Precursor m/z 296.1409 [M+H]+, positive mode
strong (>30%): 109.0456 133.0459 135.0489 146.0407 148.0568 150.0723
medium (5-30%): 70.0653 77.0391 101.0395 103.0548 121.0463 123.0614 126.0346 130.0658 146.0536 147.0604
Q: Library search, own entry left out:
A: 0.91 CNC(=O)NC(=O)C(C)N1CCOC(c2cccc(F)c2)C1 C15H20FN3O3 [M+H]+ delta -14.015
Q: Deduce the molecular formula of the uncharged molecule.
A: C14H18FN3O3
Q: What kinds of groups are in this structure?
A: amide, imide, tertiary amine, urea, benzene ring, morpholine, aryl fluoride
Q: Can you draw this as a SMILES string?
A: c1(C2CN(C(C)C(=O)NC(N)=O)CCO2)ccc(F)cc1
Q: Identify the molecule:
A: {2-[2-(4-fluorophenyl)morpholin-4-yl]propanoyl}urea
Q: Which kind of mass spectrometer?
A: Bruker timsTOF Pro 2
Q: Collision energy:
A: 60 eV
Q: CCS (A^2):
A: 168.8
